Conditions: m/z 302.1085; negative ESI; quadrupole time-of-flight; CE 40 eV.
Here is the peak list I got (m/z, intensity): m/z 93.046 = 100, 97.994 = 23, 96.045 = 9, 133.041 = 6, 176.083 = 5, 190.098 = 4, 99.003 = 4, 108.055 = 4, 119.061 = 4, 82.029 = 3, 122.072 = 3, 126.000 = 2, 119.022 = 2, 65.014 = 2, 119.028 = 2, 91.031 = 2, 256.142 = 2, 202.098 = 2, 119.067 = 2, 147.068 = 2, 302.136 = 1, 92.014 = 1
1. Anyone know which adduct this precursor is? [M-H]-
2. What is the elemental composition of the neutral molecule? C14H17N5OS
3. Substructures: amide, tertiary amine, aniline nitrogen, pyridine, piperazine, thiazole
4. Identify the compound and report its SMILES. O=C(CN1CCN(c2nccs2)CC1)Nc1cccnc1
